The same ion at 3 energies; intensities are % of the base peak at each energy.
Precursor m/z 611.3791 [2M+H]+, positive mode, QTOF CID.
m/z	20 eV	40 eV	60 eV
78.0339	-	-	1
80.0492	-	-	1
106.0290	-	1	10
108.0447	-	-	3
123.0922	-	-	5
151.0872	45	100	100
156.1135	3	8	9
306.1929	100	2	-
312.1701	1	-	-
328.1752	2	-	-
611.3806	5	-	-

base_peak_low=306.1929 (C15H24N5O2+); base_peak_high=151.0872 (C8H11N2O+)
fragments: 306.1929 C15H24N5O2+, 151.0872 C8H11N2O+
formula: C15H23N5O2
smiles: CN(C)C(=O)c1ccc(CNc2nnc(CC(C)(C)C)o2)[nH]1
name: 5-({[5-(2,2-dimethylpropyl)-1,3,4-oxadiazol-2-yl]amino}methyl)-N,N-dimethyl-1H-pyrrole-2-carboxamide
